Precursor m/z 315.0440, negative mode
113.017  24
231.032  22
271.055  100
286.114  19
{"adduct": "[M-H]-", "neutral_mass": "316.0518", "formula": "C15H12N2O4S", "precursor_ion": "C15H11N2O4S-", "neutral_losses": "CO2 (carbon dioxide) to 271.055", "smiles": "Cc1c(C(=O)NCc2nc(C(=O)O)cs2)oc2ccccc12", "instrument": "Bruker timsTOF Pro 2", "collision_energy": "20 eV", "ccs": "197.2"}
